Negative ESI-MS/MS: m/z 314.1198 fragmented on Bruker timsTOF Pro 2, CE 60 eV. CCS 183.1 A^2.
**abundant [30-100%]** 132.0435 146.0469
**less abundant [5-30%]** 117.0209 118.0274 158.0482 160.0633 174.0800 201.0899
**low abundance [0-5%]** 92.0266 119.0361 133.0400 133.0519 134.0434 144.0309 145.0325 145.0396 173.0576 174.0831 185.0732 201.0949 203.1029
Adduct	[M-H]-
Formula	C14H17N7S
Smiles	Cc1nc(CN2CCN(c3ncnc4nc[nH]c34)CC2)cs1
